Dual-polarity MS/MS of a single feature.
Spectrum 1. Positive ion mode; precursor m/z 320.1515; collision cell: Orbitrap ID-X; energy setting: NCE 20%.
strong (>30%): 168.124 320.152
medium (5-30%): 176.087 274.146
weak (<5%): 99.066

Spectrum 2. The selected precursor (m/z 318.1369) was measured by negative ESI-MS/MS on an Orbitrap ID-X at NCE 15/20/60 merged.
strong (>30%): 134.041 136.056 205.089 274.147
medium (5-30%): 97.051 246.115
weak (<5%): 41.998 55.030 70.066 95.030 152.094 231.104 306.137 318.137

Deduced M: 319.1442 from 320.1515 as [M+H]+, 319.1442 from 318.1369 as [M-H]-.
Suggest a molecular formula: C15H18FN5O2
Main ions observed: from the [M-H]- precursor, 274.147 C14H17FN5-; 246.115 C12H13FN5-; 136.056 C8H7FN-; 134.041 C8H5FN-; 97.051 C3H5N4-
Q: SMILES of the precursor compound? Cn1cnnc1N1CCN(C(C(=O)O)c2ccc(F)cc2)CC1
